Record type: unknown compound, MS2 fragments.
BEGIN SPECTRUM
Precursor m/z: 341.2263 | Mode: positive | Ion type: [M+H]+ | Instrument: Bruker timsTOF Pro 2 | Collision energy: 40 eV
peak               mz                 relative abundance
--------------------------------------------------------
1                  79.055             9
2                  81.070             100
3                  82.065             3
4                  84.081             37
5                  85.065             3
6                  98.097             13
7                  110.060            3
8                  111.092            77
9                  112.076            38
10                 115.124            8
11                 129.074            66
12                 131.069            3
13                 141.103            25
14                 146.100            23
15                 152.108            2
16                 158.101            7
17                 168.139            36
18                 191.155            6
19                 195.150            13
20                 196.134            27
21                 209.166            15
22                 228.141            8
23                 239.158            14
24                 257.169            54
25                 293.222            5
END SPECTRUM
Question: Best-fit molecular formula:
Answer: C18H32N2O2S
Question: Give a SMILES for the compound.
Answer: CSC1CCCC(NC(=O)C2CCCN(C(=O)C(C)(C)C)C2)C1
Question: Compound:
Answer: 1-(2,2-dimethylpropanoyl)-N-[3-(methylsulfanyl)cyclohexyl]piperidine-3-carboxamide
